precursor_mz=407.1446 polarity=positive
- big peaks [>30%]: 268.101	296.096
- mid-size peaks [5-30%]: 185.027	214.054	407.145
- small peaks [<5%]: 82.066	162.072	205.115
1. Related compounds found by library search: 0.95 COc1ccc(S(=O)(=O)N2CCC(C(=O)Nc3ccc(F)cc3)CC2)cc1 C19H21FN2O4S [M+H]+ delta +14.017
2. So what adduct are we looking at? [M+H]+
3. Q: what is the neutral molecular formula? C20H23FN2O4S
4. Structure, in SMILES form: CCOc1ccc(S(=O)(=O)N2CCC(C(=O)Nc3ccc(F)cc3)CC2)cc1
5. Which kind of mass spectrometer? Bruker timsTOF Pro 2
6. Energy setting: 20 eV
7. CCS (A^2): 196.6
